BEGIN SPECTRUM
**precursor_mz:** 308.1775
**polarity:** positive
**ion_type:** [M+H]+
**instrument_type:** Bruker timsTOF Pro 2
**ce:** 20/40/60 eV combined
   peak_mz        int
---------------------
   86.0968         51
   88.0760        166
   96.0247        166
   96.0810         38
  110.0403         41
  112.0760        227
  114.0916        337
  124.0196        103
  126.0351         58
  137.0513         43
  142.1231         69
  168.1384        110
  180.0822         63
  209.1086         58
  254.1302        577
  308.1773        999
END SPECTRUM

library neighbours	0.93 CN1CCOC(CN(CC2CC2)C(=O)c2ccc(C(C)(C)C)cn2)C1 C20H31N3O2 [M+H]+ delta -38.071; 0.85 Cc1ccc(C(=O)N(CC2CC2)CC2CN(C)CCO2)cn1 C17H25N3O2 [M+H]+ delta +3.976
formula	C16H22FN3O2
smiles	C1CC1CN(CC1CN(C)CCO1)C(=O)c1ccc(F)cn1
